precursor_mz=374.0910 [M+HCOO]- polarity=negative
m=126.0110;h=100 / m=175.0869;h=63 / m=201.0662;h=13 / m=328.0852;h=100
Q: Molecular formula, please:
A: C17H16ClN3O2
Q: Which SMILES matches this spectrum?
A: O=C(Nc1ccc(Cl)cc1)Nc1ccc(N2CCCC2=O)cc1
Q: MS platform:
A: Orbitrap ID-X
Q: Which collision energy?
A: stepped or merged NCE 15/20/60
